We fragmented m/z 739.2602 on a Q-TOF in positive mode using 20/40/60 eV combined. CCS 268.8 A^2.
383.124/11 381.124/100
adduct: [2M+Na]+
neutral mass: 358.1351
formula: C19H22N2O3S
precursor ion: C38H44N4NaO6S2+
fragments: 381.124 C19H22N2NaO3S+
